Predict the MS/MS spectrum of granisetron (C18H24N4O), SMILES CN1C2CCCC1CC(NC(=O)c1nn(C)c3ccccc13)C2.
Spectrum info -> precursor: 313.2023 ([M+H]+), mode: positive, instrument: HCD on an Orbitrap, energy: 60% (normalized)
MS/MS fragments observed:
(159.0553, 967)(C9H7N2O+)  (138.1276, 757)(C9H16N+)  (97.0884, 238)(C6H11N+)  (96.0805, 219)(C6H10N+)  (81.0696, 407)(C6H9+)  (79.0539, 520)(C6H7+)  (70.0648, 999)(C4H8N+)  (67.0539, 100)(C5H7+)
